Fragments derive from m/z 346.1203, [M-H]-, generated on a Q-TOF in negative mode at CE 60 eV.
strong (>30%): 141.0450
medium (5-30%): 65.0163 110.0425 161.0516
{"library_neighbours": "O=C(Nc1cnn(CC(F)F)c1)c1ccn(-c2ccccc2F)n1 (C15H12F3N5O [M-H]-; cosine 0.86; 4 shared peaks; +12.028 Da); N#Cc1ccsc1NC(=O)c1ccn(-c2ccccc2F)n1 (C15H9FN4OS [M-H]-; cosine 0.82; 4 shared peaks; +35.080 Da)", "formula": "C17H18FN3O4", "fragments": "161.0516 C9H6FN2-; 141.0450 C9H5N2-", "rdbe": "10", "smiles": "O=C(O)CN(C(=O)c1ccn(-c2ccccc2F)n1)C1CCOCC1", "name": "2-{1-[1-(2-fluorophenyl)-1H-pyrazol-3-yl]-N-(oxan-4-yl)formamido}acetic acid"}
